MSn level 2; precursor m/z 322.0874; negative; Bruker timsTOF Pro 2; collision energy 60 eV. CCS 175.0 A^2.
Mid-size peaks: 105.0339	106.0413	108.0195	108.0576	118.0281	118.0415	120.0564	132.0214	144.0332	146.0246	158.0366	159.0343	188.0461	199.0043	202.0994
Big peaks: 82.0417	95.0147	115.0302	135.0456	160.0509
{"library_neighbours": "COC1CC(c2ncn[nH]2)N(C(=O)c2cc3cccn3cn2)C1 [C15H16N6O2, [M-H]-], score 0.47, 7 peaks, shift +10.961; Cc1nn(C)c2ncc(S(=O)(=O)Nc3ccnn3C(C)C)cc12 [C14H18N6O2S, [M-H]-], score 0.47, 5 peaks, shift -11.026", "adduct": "[M-H]-", "formula": "C14H17N3O4S", "groups": "sulfonamide, benzene ring, pyrazole", "smiles": "CC(C)n1nccc1NS(=O)(=O)c1ccc2c(c1)OCCO2"}
